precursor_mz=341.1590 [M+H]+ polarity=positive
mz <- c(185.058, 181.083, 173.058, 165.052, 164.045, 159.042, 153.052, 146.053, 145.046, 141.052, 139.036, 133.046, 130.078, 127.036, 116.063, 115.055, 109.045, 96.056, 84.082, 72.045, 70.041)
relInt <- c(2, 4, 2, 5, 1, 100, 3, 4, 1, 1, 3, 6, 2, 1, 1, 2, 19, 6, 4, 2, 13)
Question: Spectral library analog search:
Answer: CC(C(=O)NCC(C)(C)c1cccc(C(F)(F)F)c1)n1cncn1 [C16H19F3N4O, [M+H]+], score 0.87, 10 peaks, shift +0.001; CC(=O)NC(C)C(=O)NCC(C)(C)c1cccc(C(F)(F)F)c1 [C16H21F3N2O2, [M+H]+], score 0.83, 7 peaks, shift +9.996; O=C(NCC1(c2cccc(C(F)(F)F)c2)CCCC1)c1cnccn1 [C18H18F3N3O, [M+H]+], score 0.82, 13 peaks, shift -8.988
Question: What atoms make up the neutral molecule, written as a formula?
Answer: C16H19F3N4O
Question: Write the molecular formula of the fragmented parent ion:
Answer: C16H20F3N4O+
Question: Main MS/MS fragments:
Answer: 159.042 C8H6F3+, 84.082 C5H10N+, 70.041 C2H4N3+
Question: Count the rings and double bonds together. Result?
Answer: 8
Question: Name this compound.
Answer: N-{2-methyl-1-[4-(trifluoromethyl)phenyl]propan-2-yl}-2-(1H-1,2,4-triazol-1-yl)propanamide
Question: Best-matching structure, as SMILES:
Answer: N(C(=O)C(C)n1cncn1)C(C)(C)Cc1ccc(C(F)(F)F)cc1
Question: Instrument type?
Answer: Bruker timsTOF Pro 2
Question: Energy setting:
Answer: 60 eV
Question: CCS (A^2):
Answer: 170.1
